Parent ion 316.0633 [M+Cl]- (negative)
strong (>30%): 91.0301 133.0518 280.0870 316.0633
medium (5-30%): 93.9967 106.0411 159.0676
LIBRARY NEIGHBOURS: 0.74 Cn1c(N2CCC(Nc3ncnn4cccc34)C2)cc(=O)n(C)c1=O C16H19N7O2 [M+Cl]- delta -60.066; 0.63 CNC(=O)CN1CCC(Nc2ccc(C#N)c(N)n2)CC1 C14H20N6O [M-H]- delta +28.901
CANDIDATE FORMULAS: C11H15N5O2S (-2.7 ppm), C11H21ClNO3P (-3.1 ppm), C12H16N3O3P (+3.5 ppm), C11H12F5N3 (-4.4 ppm); 13 CHNOPSFCl formulas within 5 ppm
FORMULA: C11H15N5O2S
PRECURSOR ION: C11H15ClN5O2S-
RDBE: 7
SMILES: CS(=O)(=O)NC1CC(Nc2ncnc3[nH]ccc23)C1
INSTRUMENT: Orbitrap ID-X, MSn scans merged into one pseudo-MS2
COLLISION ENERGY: NCE 15/20/40/60 merged
